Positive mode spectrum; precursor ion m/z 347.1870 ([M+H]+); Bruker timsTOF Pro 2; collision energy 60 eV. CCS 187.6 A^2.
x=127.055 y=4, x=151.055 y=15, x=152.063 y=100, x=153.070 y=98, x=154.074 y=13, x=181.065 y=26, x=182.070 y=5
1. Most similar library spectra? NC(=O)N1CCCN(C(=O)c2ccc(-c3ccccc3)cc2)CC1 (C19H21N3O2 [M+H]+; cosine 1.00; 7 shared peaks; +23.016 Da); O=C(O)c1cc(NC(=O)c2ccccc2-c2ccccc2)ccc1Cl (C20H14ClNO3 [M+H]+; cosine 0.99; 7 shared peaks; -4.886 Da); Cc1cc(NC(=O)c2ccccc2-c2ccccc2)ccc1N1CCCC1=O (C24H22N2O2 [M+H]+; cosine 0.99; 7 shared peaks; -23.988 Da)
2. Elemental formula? C21H22N4O
3. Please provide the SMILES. n1(C)ccnc1N1CCN(C(=O)c2ccc(-c3ccccc3)cc2)CC1
